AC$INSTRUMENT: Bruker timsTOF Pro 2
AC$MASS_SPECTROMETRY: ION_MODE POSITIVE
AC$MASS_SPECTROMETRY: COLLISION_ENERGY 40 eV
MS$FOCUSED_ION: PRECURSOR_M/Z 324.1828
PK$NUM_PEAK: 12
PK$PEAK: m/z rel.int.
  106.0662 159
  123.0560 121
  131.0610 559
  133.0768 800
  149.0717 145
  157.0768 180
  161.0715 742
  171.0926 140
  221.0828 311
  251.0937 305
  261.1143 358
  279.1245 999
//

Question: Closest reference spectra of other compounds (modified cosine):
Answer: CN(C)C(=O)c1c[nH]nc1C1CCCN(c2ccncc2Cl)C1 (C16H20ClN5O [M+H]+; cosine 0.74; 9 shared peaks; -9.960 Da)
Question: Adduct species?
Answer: [M+H]+
Question: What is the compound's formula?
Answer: C18H21N5O
Question: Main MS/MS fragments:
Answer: 279.1245 C16H15N4O+; 261.1143 C16H13N4+; 161.0715 C9H9N2O+; 133.0768 C8H9N2+; 131.0610 C8H7N2+
Question: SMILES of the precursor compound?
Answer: CN(C)C(=O)c1c[nH]nc1C1CCCN(c2ccc(C#N)cc2)C1
